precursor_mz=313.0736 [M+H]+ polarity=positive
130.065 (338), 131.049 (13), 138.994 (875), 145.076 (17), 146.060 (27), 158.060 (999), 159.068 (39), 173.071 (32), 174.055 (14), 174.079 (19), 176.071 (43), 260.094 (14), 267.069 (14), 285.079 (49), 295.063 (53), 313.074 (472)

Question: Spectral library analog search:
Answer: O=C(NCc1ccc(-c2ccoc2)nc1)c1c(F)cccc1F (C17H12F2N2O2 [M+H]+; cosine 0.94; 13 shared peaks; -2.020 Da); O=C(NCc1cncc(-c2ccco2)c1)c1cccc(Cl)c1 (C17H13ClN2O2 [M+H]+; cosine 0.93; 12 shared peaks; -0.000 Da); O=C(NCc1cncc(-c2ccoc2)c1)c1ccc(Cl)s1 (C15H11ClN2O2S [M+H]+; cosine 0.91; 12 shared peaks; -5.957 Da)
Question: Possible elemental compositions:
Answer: C7H11ClF2N8O2 (+0.5 ppm), C17H13ClN2O2 (-0.7 ppm), C13H11F3N4S (+2.2 ppm), C11H13F4N2O2P (+4.0 ppm); 32 CHNOPSFCl formulas within 5 ppm
Question: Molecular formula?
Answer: C17H13ClN2O2
Question: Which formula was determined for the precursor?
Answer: C17H14ClN2O2+
Question: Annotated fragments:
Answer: 295.063 C17H12ClN2O+, 285.079 C16H14ClN2O+, 173.071 C10H9N2O+, 158.060 C10H8NO+, 138.994 C7H4ClO+, 130.065 C9H8N+
Question: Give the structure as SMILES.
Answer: O=C(NCc1ccc(-c2ccco2)nc1)c1ccccc1Cl
Question: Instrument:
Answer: Orbitrap ID-X
Question: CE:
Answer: NCE 45
